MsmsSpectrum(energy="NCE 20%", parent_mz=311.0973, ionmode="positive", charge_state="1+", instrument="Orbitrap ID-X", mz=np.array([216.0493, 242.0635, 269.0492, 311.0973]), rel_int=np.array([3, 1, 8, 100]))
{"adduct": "[M+H]+", "neutral_mass": "310.0902", "formula": "C11H9F3N8", "fragments": "216.0493 C7H5F3N5+", "rdbe": "10", "smiles": "FC(F)(F)c1nnc2ccc(N3CC(n4nccn4)C3)nn12"}
